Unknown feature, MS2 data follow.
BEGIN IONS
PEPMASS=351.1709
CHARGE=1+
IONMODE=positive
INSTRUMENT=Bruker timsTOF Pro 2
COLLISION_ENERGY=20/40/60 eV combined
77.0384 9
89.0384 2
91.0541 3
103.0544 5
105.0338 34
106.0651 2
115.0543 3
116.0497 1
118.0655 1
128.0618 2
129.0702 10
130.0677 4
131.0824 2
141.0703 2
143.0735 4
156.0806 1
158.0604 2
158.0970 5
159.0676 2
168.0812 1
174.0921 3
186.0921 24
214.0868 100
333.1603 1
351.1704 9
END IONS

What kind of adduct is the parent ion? [M+H]+
Mass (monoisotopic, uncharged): 350.1630
Assign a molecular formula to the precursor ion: C21H23N2O3+
Annotation, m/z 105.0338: C7H5O+
What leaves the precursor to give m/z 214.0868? C8H11NO
Diagnostic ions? 91.0541 = benzyl/tropylium; 77.0384 = phenyl
Which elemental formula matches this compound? C21H22N2O3
Structure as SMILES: COCc1ccc(NC(=O)CCCc2ncc(-c3ccccc3)o2)cc1
